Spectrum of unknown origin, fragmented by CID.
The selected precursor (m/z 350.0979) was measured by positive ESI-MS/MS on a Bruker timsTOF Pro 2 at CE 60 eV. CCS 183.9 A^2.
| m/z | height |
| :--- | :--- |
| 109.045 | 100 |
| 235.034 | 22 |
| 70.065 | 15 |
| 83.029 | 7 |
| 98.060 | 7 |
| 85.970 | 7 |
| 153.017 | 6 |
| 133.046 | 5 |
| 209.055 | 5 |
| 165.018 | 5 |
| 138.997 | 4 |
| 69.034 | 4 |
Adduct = [M+H]+
Formula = C16H16FN3O3S
Smiles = O=C(O)C1CCN(C(=O)Nc2ncc(Cc3ccccc3F)s2)C1
